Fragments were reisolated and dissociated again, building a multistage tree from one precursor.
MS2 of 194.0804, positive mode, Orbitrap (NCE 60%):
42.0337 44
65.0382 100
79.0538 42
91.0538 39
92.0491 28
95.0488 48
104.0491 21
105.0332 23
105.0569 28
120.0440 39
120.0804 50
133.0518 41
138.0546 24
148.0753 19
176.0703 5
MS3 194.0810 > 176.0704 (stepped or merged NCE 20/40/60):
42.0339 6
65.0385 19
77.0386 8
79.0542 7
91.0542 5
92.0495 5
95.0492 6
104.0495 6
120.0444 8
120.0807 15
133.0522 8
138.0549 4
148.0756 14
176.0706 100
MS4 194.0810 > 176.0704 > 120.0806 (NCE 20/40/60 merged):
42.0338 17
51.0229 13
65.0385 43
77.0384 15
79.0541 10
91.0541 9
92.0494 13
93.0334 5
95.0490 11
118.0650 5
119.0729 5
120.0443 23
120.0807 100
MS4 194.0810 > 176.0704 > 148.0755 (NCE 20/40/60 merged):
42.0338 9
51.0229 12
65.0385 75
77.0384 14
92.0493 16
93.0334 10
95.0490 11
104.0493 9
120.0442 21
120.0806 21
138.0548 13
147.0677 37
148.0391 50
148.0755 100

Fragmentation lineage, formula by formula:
C10H12NO3+ -(H2O)-> C10H10NO2+ -(C2O2)-> C8H10N+
C10H12NO3+ -(H2O)-> C10H10NO2+ -(CO)-> C9H10NO+
1. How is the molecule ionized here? [M+H]+
2. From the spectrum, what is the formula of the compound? C10H11NO3
3. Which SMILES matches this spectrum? CN1CCOc2c(C(=O)O)cccc21
